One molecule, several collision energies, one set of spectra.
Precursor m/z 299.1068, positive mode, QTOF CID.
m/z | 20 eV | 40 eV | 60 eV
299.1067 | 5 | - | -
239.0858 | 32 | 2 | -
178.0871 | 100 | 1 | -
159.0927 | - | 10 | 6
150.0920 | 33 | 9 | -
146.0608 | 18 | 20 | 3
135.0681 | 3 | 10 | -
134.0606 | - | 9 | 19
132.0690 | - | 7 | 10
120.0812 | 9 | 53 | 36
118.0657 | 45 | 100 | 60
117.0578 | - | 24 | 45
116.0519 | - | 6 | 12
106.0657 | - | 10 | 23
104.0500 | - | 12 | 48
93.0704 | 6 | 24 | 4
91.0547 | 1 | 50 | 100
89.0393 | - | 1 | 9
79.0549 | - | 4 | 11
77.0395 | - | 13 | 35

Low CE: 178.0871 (C10H12NO2+) most intense. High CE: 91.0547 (C7H7+) most intense.
Adduct: [M+H]+
Fragments: 239.0858 C11H15N2O2S+, 178.0871 C10H12NO2+, 150.0920 C9H12NO+, 146.0608 C9H8NO+, 135.0681 C8H9NO+, 134.0606 C8H8NO+, 120.0812 C8H10N+, 118.0657 C8H8N+
Formula: C13H18N2O4S
Smiles: COC(=O)CNc1cccc(S(=O)(=O)NC2CC2)c1C
